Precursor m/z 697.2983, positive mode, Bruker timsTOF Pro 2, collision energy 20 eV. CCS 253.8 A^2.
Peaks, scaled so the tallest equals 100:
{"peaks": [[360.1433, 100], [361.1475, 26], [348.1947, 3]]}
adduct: [2M+Na]+
formula: C18H19N5O2
